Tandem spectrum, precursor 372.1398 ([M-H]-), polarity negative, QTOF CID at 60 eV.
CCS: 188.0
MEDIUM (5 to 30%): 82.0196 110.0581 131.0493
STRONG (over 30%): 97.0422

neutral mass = 373.1460
formula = C19H23N3O3S
fragments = 131.0493 C9H7O-; 97.0422 C4H5N2O-
smiles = o1nc(NC(=O)CSCC(=O)N2CCCC2c2ccccc2C)cc1C
